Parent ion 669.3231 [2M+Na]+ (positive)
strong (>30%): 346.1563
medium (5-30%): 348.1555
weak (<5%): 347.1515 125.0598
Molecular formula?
C16H25N3O2S
Molecular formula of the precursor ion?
C32H50N6NaO4S2+
Moieties:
amide; urea; pyrrolidine; thiophene
Candidate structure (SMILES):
C1CC(C(=O)N(C)Cc2sccc2C)N(C(=O)NC(C)C)C1
Instrument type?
Bruker timsTOF Pro 2
CE:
40 eV
CCS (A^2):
250.5
